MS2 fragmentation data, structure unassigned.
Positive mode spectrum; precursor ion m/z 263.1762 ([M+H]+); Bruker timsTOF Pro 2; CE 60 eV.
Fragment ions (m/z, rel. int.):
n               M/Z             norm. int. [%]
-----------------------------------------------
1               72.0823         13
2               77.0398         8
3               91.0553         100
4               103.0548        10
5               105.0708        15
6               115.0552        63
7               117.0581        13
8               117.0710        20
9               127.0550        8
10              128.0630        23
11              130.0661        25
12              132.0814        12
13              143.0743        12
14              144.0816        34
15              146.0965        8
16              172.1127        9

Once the [M+H]+ adduct is accounted for, M = 263.1762 - 1.0073 = 262.1689 Da.
A 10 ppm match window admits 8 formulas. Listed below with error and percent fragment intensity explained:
C8H22N8S +0.4 ppm, 4%
C12H23FN2O3 -1.3 ppm, 33%
C15H22N2O2 +3.0 ppm, 98%
C8H19FN8O +8.9 ppm, 93%
Chosen: C15H22N2O2. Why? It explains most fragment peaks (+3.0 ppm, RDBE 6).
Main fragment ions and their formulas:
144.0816 C10H10N+, loss of C5H13NO2
130.0661 C9H8N+, loss of C6H15NO2
128.0630 C10H8+, loss of C5H15N2O2
115.0552 C9H7+, loss of C6H16N2O2
91.0553 C7H7+, loss of C8H16N2O2; benzyl/tropylium
Likely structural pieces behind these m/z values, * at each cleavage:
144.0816 *CN(CC)C(*)c1ccccc1
130.0661 *C(c1ccccc1)N(*)CC
91.0553 *C(*)c1ccccc1
Taken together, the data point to N-{[(2S,3S)-4-ethyl-3-phenylmorpholin-2-yl]methyl}acetamide (C15H22N2O2; CCN1CCOC(CNC(C)=O)C1c1ccccc1).
